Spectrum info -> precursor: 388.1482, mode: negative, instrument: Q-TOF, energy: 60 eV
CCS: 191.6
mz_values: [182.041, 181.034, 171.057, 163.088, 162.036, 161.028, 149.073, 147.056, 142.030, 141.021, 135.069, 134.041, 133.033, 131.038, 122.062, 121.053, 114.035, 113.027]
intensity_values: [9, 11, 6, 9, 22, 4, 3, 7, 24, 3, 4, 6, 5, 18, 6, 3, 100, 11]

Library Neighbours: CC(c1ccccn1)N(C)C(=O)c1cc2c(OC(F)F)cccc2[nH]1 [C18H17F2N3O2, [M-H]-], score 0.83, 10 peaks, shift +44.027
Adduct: [M-H]-
Formula: C20H21F2N3O3
Fragments: 181.034 C9H5F2NO-; 162.036 C9H5FNO-; 142.030 C9H4NO-; 134.041 C8H5FN-; 131.038 C8H5NO-; 122.062 C7H8NO-; 114.035 C8H4N-; 113.027 C8H3N-
Smiles: COc1c(C)cnc(CN(C)C(=O)c2cc3c(OC(F)F)cccc3[nH]2)c1C
Name: 4-(difluoromethoxy)-N-[(4-methoxy-3,5-dimethylpyridin-2-yl)methyl]-N-methyl-1H-indole-2-carboxamide
